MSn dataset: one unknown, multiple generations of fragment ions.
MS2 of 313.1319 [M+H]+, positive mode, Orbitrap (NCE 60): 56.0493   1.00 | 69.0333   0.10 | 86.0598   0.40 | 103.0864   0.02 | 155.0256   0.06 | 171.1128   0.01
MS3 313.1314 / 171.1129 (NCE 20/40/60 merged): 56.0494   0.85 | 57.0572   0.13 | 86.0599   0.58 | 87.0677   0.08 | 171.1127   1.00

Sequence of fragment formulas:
C15H22ClN2O3+, minus C7H7ClO gives C8H15N2O2+
{"formula": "C15H21ClN2O3", "smiles": "Cc1cc(Cl)ccc1OCCCC(=O)NN1CCOCC1"}
